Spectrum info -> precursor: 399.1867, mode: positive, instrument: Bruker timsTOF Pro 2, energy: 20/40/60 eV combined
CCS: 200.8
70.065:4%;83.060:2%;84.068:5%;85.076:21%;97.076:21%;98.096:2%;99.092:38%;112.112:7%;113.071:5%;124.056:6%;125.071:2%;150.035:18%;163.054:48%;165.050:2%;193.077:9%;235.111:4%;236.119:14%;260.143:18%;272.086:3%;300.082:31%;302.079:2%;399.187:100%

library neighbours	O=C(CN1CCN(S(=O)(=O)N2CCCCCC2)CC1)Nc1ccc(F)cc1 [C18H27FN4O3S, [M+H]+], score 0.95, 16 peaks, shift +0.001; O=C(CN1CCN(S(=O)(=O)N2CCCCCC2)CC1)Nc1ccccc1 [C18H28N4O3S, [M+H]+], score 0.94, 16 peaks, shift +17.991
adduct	[M+H]+
neutral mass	398.1788
formula	C18H27FN4O3S
fragments	300.082 C12H15FN3O3S+, 260.143 C11H22N3O2S+, 99.092 C5H11N2+, 97.076 C5H9N2+, 85.076 C4H9N2+
smiles	C1CCCCN(S(=O)(=O)N2CCN(CC(=O)Nc3cccc(F)c3)CC2)C1
name	2-[4-(azepane-1-sulfonyl)piperazin-1-yl]-N-(3-fluorophenyl)acetamide
